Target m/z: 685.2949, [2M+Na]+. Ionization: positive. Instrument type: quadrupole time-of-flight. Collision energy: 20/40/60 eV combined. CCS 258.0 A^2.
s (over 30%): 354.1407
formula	C17H21N3O4
